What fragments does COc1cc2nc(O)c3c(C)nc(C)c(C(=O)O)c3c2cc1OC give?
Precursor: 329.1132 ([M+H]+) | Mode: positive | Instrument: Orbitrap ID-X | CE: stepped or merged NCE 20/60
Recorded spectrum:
329.1132 100 C17H17N2O5+
285.0873 30 C15H13N2O4+
313.0821 26 C16H13N2O5+
91.0540 19
269.0923 12 C15H13N2O3+
212.0945 6
241.0973 5 C14H13N2O2+
268.0845 5 C15H12N2O3+
267.0765 4 C15H11N2O3+
297.0874 3 C16H13N2O4+
189.1018 2
